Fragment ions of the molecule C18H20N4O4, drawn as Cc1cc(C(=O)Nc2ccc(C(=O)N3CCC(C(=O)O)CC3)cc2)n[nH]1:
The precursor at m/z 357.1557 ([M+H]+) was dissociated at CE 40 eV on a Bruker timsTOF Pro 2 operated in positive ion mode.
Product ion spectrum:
92.050 = 4% "C6H6N+"
108.056 = 2% "C5H6N3+"
109.040 = 67% "C5H5N2O+"
120.045 = 100% "C7H6NO+"
228.077 = 85% "C12H10N3O2+"
249.124 = 4% "C13H17N2O3+"
CCS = 193.9
